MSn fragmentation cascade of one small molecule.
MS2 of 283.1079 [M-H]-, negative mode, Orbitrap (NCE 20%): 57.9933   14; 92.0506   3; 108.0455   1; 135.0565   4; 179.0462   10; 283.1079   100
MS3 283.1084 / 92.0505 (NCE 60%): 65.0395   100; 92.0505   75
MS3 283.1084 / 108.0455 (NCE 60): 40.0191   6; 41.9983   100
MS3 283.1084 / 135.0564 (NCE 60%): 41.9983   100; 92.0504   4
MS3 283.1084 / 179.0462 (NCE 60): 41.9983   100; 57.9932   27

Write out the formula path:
C16H15N2O3-, minus C10H9NO3 gives C6H6N-
C16H15N2O3-, minus C10H9NO2 gives C6H6NO-
C16H15N2O3-, minus C9H8O2 gives C7H7N2O-
C16H15N2O3-, minus C8H8 gives C8H7N2O3-
Formula	C16H16N2O3
Class	Benzoic acids and derivatives
Smiles	O=C(NO)c1cccc(C(=O)NCCc2ccccc2)c1
